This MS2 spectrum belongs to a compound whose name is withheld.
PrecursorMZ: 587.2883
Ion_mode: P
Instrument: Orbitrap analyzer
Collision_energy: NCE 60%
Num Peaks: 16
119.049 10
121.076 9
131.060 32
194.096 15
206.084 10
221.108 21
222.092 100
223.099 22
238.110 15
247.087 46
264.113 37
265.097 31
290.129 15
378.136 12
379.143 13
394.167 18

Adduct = [M+H]+
Fragments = 394.167 C24H20N5O+, 265.097 C16H13N2O2+, 264.113 C16H14N3O+, 247.087 C16H11N2O+, 223.099 C15H13NO+, 222.092 C15H12NO+, 221.108 C15H13N2+, 131.060 C8H7N2+
Formula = C34H34N8O2
Class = Benzene and substituted derivatives / Anilides
Groups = amide; tertiary amine; aniline nitrogen; benzene ring; pyridine; pyrimidine
Smiles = c1ccncc1C(=O)N(CCN(C)C)Cc1ccc(C(=O)Nc2ccc(C)c(Nc3nccc(-c4cccnc4)n3)c2)cc1
Name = PDGFRalpha kinase inhibitor 1
